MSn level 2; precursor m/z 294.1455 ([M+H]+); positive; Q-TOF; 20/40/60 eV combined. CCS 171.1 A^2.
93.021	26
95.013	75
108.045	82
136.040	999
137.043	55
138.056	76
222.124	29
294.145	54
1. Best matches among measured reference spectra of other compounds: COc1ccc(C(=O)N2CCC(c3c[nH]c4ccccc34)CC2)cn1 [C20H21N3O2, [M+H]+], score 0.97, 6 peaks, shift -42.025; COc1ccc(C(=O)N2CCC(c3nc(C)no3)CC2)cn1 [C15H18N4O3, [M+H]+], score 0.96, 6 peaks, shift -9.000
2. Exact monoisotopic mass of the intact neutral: 293.1376
3. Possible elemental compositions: C14H25ClFNS (+0.7 ppm), C7H16F5N7 (-1.7 ppm), C14H19N3O4 (+2.3 ppm), C15H20FN3S (+6.9 ppm); 20 CHNOPSFCl formulas within 10 ppm
4. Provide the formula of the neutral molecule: C14H19N3O4
5. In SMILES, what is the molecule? CCOC(=O)N1CCN(C(=O)c2ccc(OC)nc2)CC1
